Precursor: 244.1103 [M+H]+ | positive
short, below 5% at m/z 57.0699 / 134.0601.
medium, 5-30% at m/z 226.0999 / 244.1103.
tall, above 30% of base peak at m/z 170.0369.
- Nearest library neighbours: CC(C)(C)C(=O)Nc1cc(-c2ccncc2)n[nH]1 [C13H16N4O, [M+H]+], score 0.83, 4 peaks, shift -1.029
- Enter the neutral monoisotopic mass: 243.1026
- Candidate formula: C12H18ClNO2
- What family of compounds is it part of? Phenols / Halophenols
- Proper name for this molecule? Hoku-81
- Any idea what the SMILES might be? CC(C)(C)NCC(O)c1ccc(O)cc1Cl
- Which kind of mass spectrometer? Orbitrap ID-X
- Collision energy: 20% (normalized)
